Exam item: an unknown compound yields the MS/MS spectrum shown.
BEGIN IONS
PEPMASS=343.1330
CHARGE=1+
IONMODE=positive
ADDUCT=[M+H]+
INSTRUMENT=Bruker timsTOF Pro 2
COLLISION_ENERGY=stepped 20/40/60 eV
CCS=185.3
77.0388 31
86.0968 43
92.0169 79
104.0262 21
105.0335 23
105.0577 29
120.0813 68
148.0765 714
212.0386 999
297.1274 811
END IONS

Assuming [M+H]+, subtracting the adduct gives 343.1330 - 1.0073 = 342.1257 Da for the neutral.
Filtering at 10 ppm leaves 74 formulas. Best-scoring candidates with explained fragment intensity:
C14H20FN4O3P +0.1 ppm, 100%
C13H16F2N6O3 +1.5 ppm, 100%
C15H22N2O5S +2.3 ppm, 100%
C13H19FN6O2S -5.0 ppm, 100%
Explained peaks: C15H22N2O5S ties C13H16F2N6O3. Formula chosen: C15H22N2O5S (+2.3 ppm, RDBE 6).
Fragments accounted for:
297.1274 C14H21N2O3S+, loss of formic acid (or H2O + CO) (CH2O2)
212.0386 C9H10NO3S+, loss of C6H13NO2
92.0169 C2H6NOS+, loss of C13H17NO4
86.0968 C5H12N+, loss of C10H11NO5S
77.0388 C6H5+, loss of C9H18N2O5S; phenyl
Structural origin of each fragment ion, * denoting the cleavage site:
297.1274 *C(NC(=O)c1ccc(S(=O)(=O)N(C)C)cc1)C(C)(C)C
212.0386 *C(=O)c1ccc(S(=O)(=O)N(C)C)cc1
86.0968 *NC(*)C(C)(C)C
77.0388 *c1ccc(*)cc1
This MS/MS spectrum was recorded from CN(C)S(=O)(=O)c1ccc(C(=O)NC(C(=O)O)C(C)(C)C)cc1, which has the formula C15H22N2O5S.
